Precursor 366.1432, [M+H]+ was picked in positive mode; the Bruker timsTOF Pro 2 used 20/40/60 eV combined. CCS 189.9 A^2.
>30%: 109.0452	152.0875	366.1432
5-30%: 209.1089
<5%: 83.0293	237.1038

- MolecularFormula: C18H18F3N3O2
- Detected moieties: amide; tertiary amine; benzene ring; aryl fluoride
- Name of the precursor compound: N-{[(3,4-difluorophenyl)carbamoyl]methyl}-2-{[(2-fluorophenyl)methyl](methyl)amino}acetamide
- Structure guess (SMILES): C(NC(=O)CN(C)Cc1ccccc1F)C(=O)Nc1ccc(F)c(F)c1
